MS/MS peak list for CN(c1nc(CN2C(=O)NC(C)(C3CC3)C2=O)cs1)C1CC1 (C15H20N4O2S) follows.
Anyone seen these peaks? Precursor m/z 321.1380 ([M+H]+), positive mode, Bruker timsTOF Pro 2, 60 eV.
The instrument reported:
68.050:10
70.065:11
70.995:32
93.057:14
95.060:10
119.060:19
126.037:30
133.077:39
151.033:53
152.041:100
153.039:16
167.064:12
Collision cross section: 173.2
